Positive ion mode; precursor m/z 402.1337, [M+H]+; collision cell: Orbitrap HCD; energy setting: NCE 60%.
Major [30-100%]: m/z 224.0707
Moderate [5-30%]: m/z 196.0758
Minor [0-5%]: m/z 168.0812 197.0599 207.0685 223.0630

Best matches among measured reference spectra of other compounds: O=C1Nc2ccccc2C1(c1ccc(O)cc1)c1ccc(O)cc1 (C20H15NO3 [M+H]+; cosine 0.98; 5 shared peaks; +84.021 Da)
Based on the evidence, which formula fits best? C24H19NO5
What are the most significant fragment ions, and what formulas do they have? 224.0707 C14H10NO2+, 196.0758 C13H10NO+
Degree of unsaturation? 16
Which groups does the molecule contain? ester, lactam, benzene ring
Annotation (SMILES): CC(=O)Oc1ccc(C2(c3ccc(OC(C)=O)cc3)C(=O)Nc3ccccc32)cc1
Chemical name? Oxyphenisatin acetate
